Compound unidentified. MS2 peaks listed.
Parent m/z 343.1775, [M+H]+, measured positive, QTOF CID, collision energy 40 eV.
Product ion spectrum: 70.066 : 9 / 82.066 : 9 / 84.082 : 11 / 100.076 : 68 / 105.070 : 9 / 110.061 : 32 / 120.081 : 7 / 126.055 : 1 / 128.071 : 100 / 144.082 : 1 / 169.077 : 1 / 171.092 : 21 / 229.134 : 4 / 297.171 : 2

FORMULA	C18H22N4O3
SMILES	O=C(CN1CCCC1C(=O)O)NCc1ccccc1Cn1cccn1
NAME	1-{[({2-[(1H-pyrazol-1-yl)methyl]phenyl}methyl)carbamoyl]methyl}pyrrolidine-2-carboxylic acid
